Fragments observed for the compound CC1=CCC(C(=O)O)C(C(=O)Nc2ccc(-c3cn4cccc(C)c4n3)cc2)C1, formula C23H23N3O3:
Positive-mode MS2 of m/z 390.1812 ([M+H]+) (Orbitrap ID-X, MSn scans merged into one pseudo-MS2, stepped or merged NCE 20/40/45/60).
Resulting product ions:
[106.0651, 43] = C7H8N+
[110.0600, 10] = C6H8NO+
[132.0682, 11] = C8H8N2+
[195.0916, 20] = C13H11N2+
[196.0994, 25]
[222.1026, 38] = C14H12N3+
[223.1104, 31]
[224.1182, 100] = C14H14N3+
[234.1024, 11] = C15H12N3+
[276.1130, 11] = C17H14N3O+
[304.1080, 30] = C18H14N3O2+
[390.1812, 10] = C23H24N3O3+
